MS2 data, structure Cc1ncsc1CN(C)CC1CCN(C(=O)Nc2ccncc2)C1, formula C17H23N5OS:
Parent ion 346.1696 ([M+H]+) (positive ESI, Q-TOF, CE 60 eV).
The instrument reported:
121.041(100%)(C6H5N2O+) 112.022(61%)(C5H6NS+) 85.011(11%) 84.081(3%)(C5H10N+) 93.046(3%)(C5H5N2+)
CCS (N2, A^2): 179.7
